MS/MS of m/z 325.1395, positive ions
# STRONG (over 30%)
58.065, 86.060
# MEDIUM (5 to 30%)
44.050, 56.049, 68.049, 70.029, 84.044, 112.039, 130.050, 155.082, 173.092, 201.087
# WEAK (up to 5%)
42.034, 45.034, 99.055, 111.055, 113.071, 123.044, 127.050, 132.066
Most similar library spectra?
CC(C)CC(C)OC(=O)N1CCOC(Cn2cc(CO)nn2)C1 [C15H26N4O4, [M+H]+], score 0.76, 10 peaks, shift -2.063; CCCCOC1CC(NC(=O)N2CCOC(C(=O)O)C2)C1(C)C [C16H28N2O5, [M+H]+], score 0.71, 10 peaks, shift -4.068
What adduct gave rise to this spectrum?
[M+H]+
What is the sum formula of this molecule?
C15H20N2O6
Structure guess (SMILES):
OC(=O)C1CN(C(=O)NCCOc2ccc(OC)cc2)CCO1
MS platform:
Orbitrap ID-X
CE:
NCE 60%
